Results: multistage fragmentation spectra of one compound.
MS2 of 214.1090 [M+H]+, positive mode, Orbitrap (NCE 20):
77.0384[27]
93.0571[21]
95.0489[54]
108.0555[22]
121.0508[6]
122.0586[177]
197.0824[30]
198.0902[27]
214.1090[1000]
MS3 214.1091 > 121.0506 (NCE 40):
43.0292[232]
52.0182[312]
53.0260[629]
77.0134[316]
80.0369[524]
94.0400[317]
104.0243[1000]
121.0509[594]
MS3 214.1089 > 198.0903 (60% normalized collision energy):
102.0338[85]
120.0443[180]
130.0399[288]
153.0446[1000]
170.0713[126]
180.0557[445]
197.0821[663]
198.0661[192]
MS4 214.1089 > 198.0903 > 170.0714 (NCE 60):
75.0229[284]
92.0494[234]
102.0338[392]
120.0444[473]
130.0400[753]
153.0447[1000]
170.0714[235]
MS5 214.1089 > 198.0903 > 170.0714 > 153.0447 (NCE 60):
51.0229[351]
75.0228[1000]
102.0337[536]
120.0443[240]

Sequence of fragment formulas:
C11H12N5+ -(C6H7N)-> C5H5N4+
C11H12N5+ -(H2N)-> C11H10N4+ -(CH2N)-> C10H8N3+ -(H3N)-> C10H5N2+
Question: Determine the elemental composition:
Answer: C11H11N5
Question: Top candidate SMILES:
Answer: Nc1ccc(N=Nc2ccccc2)c(N)n1
Question: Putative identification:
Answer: phenazopyridine
